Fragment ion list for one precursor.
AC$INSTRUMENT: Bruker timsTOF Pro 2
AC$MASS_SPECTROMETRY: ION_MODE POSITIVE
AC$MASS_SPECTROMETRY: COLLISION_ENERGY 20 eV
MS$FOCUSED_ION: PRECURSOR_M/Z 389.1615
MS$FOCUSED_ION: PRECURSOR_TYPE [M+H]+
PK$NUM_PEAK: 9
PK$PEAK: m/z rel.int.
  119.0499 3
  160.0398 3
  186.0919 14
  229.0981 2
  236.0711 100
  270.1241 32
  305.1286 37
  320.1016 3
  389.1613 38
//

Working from [M+H]+: M = 389.1615 - 1.0073 = 388.1542 Da.
Tolerance 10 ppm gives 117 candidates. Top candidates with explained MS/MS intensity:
C15H20N10OS 0.0 ppm, 99%
C15H26ClN6O2P -0.3 ppm, 100%
C17H23F3N4OS -0.6 ppm, 99%
C22H20N4O3 +1.8 ppm, 100%
C12H18F2N10O3 +2.8 ppm, 99%
Result: C22H20N4O3 (+1.8 ppm, RDBE 15). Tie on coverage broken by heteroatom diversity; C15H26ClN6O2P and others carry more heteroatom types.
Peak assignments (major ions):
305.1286 C19H17N2O2+, loss of C3H4N2O
270.1241 C15H16N3O2+, loss of C7H5NO
236.0711 C15H10NO2+, loss of C7H11N3O
186.0919 C12H12NO+, loss of C10H9N3O2
The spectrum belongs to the C22H20N4O3 compound Cc1nnc(C2CCCN2C(=O)c2cccc(COc3cccc(C#N)c3)c2)o1.
